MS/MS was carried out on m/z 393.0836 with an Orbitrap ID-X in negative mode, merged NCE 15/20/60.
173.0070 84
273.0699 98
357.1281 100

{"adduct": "[M+Cl]-", "formula": "C22H18N2OS", "smiles": "O=C(Cc1cccc2ccccc12)NCc1cncc(-c2ccsc2)c1"}
